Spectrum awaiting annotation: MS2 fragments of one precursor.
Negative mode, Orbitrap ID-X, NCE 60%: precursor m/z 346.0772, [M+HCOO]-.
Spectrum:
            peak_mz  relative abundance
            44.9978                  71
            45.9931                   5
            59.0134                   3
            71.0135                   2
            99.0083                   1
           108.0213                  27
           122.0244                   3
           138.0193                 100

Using [M+HCOO]-, the arithmetic 346.0772 - 44.9982 gives 301.0790 Da for M.
Only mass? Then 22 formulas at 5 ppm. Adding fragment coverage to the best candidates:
C11H10F3N5O2 +1.1 ppm, 100%
C12H15NO8 -2.6 ppm, 100%
C8H11F4N5O3 -2.7 ppm, 100%
Tie-break: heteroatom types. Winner C12H15NO8 (-2.6 ppm, RDBE 6); runner-up C11H10F3N5O2 needs more element kinds.
The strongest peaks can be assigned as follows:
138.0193 C6H4NO3-, loss of C7H12O7
108.0213 C6H4O2-, loss of C7H12NO8
59.0134 C2H3O2-, loss of C11H13NO8; acetate or sugar cross-ring ion
45.9931 NO2-, loss of C13H16O8
44.9978 CHO2-, loss of C12H15NO8
Output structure O=[N+]([O-])c1ccccc1OC1OC(CO)C(O)C(O)C1O, formula C12H15NO8.
